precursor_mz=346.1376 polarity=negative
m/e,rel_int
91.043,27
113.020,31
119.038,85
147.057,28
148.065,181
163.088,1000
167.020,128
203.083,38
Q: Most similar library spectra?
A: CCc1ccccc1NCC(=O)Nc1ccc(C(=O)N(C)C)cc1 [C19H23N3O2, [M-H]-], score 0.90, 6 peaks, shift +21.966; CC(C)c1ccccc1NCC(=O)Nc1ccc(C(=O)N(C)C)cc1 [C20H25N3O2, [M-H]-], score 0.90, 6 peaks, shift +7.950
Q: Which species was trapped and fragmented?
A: [M-H]-
Q: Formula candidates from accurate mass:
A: C18H19F2N3O2 (+1.0 ppm), C13H19F6N3O (+4.7 ppm), C11H16F3N9O (+5.4 ppm), C11H25NO11 (+6.1 ppm); 60 CHNOPSFCl formulas within 10 ppm
Q: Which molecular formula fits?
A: C18H19F2N3O2
Q: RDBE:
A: 10
Q: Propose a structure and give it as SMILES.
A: O=C(c1ccc(NC(=O)CN(C)c2ccc(F)c(F)c2)cc1)N(C)C
Q: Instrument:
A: Bruker timsTOF Pro 2
Q: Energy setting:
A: 40 eV
Q: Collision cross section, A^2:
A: 189.3
